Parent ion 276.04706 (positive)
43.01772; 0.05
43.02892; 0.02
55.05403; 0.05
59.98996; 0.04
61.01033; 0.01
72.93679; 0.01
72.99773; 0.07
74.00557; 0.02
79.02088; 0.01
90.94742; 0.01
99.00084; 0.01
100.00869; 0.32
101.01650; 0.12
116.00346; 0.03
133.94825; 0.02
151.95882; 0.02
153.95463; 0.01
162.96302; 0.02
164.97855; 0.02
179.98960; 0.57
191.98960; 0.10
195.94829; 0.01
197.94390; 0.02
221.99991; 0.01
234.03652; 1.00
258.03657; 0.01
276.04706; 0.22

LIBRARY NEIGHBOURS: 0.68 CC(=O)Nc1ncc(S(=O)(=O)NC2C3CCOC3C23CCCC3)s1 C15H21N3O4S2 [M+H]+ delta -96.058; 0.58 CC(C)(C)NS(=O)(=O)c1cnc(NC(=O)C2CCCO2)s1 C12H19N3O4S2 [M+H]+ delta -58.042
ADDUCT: [M+H]+
NEUTRAL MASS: 275.0398
FORMULA: C9H13N3O3S2
PRECURSOR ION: C9H14N3O3S2+
NEUTRAL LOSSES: C2H2O (ketene) to 234.03652
SMILES: CC(=O)Nc1ncc(S(=O)(=O)NCC2CC2)s1
INSTRUMENT: Orbitrap ID-X
COLLISION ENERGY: merged NCE 20/30/60
